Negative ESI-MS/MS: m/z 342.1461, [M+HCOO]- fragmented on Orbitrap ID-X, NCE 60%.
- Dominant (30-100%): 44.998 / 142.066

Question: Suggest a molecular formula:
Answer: C17H19N3O2
Question: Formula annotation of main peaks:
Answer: 142.066 C10H8N-
Question: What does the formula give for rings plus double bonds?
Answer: 10
Question: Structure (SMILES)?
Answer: C(NC(=O)Nc1ccc2ccccc2c1)C(=O)N1CCCC1
